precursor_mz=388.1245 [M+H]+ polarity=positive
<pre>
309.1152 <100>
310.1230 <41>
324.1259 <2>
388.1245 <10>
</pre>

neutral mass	387.1165
candidate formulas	C15H25ClF2NO4P (-1.4 ppm), C18H18FN5O2S (+1.8 ppm), C21H23ClNO2P (+4.5 ppm); 64 CHNOPSFCl formulas within 5 ppm
formula	C18H18FN5O2S
fragments	310.1230 C17H15FN4O+, 309.1152 C17H14FN4O+
smiles	c1(-c2ccc(F)cc2OC)ncnc(Nc2cccc(CS(C)(=N)=O)c2)n1
name	Atuveciclib
instrument	Orbitrap ID-X
collision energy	NCE 20
